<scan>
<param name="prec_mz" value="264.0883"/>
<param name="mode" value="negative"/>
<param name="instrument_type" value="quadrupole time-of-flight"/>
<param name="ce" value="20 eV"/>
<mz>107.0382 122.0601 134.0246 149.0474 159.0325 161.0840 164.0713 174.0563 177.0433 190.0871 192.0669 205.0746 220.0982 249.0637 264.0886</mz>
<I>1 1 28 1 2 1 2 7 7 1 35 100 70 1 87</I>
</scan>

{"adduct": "[M-H]-", "formula": "C13H15NO5", "rdbe": "7", "name": "5-methoxy-2-[(2S)-oxolane-2-amido]benzoic acid", "smiles": "c1c(OC)ccc(NC(=O)C2CCCO2)c1C(=O)O"}
